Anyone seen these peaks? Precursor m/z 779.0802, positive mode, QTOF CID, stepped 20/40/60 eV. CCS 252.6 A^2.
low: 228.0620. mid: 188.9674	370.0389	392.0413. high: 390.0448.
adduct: [2M+H]+
neutral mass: 389.0367
formula: C16H14F3NO3S2
precursor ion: C32H29F6N2O6S4+
smiles: CS(=O)(=O)c1cc(C(=O)N2CCCc3c2cccc3C(F)(F)F)cs1
